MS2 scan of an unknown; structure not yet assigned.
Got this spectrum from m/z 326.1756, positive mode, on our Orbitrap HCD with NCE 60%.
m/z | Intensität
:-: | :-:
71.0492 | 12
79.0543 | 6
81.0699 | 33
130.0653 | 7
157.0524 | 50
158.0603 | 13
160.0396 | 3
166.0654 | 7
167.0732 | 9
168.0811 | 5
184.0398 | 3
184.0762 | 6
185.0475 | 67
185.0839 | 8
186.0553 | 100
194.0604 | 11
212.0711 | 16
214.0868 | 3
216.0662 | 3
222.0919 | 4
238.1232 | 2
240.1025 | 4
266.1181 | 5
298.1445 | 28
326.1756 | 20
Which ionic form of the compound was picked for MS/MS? [M+H]+. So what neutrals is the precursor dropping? C2H4 (ethylene) to 298.1445. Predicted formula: C20H23NO3. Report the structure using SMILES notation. COC1CCC(C(=O)c2ccc3nc4c(cc3c2)CCCO4)CC1.
